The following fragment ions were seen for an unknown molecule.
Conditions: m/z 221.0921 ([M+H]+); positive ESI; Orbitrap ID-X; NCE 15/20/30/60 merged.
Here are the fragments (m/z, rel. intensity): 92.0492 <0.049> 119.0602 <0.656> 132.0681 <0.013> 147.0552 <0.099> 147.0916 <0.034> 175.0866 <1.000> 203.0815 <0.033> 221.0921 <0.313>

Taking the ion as [M+H]+, the neutral mass is 221.0921 - 1.0073 = 220.0848 Da.
Mass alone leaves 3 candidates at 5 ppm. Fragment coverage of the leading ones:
C11H12N2O3 +0.1 ppm, 100%
C9H14F2N2S +1.1 ppm, 3%
C6H13ClN6O +4.0 ppm, 0%
Under C11H12N2O3, m/z 175.0866 reads as C10H11N2O+; under C9H14F2N2S it has no valid formula.
The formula C11H12N2O3 best accounts for the observed fragments, at +0.1 ppm and RDBE 7.
Reading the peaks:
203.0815 C11H11N2O2+, loss of water (H2O)
175.0866 C10H11N2O+, loss of formic acid (or H2O + CO) (CH2O2)
147.0916 C9H11N2+, loss of C2H2O3
147.0552 C8H7N2O+, loss of C3H6O2
119.0602 C7H7N2+, loss of C4H6O3
Fragmentation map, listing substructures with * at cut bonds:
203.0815 *C(=O)Cn1c(=O)n(CC)c2ccccc21
175.0866 *Cn1c(=O)n(CC)c2ccccc21
Formula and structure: C11H12N2O3; CCn1c(=O)n(CC(=O)O)c2ccccc21
